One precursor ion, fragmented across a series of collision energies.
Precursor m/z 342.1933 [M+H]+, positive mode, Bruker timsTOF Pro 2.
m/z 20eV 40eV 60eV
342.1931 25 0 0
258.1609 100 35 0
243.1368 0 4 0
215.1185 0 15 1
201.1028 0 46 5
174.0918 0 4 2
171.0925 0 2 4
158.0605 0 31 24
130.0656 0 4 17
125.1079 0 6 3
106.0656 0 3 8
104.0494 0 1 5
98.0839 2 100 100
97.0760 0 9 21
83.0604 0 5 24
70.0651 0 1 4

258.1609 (C15H20N3O+) is most intense at low collision energy but is overtaken by 98.0839 (C5H10N2+) at high collision energy.
- Peak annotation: 258.1609 C15H20N3O+; 215.1185 C13H15N2O+; 201.1028 C12H13N2O+; 158.0605 C10H8NO+; 130.0656 C9H8N+; 98.0839 C5H10N2+; 97.0760 C5H9N2+; 83.0604 C4H7N2+
- Neutral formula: C18H23N5O2
- Structure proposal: Cc1nnc(CN2CCN(C3CCN(c4ccccc4)C3=O)CC2)o1
